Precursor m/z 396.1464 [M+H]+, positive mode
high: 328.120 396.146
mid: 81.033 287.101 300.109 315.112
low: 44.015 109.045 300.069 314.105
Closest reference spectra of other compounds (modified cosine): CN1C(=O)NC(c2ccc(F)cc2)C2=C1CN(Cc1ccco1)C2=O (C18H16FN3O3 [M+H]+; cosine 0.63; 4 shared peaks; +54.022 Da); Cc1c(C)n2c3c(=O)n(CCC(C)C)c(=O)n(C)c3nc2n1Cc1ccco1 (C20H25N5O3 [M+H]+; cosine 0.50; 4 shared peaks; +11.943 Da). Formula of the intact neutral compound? C20H18FN5O3. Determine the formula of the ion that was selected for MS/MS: C20H19FN5O3+. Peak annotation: 328.120 C16H15FN5O2+, 314.105 C15H13FN5O2+, 300.109 C14H14N5O3+, 287.101 C13H13N5O3+, 81.033 C5H5O+. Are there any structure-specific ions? 109.045 = fluorobenzyl. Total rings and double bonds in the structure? 14. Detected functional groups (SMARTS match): benzene ring; furan; imidazole; pyrimidine; aryl fluoride. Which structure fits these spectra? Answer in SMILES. Cn1c(=O)n(Cc2ccccc2F)c(=O)c2c1nc1n2CCN1Cc1ccco1. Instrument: Orbitrap ID-X. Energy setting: NCE 20%.
